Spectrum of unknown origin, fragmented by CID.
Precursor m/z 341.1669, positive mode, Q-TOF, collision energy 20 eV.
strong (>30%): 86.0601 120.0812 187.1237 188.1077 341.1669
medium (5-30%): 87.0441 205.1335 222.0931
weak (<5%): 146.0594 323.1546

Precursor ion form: [M+H]+. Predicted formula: C20H21FN2O2. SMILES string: O=C(Cc1cccc(F)c1)NCCCC(=O)N1Cc2ccccc2C1.
